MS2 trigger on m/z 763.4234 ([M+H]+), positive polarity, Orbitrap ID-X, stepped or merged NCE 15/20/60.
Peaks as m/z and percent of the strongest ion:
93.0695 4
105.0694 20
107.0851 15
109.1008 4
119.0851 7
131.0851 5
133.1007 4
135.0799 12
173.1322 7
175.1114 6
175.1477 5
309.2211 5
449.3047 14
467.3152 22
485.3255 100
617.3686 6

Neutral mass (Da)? 762.4190. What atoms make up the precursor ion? C41H63O13+. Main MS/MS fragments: 485.3255 C30H45O5+; 467.3152 C30H43O4+; 449.3047 C30H41O3+; 107.0851 C8H11+; 105.0694 C8H9+. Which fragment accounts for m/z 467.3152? C30H43O4+. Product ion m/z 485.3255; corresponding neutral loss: C11H18O8. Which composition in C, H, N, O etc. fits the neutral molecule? C41H62O13. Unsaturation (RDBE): 11. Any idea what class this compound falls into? Lipids and lipid-like molecules / Steroids and steroid derivatives. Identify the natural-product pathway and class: Terpenoids > Triterpenoids > Cucurbitane triterpenoids. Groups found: ketone, alcohol, glycoside, steroid-type tetracycle. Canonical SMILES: O1C(C)C(O)C(O)C(O)C1OC1C(OC2CCC3C(=CCC4C3(C)C(=O)CC3(C)C(C5(C)OC(C(C)C)=CC5=O)C(O)CC43C)C2(C)C)OCC(O)C1O. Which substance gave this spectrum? Picfeltarraenin IA. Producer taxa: Picria felterrae.
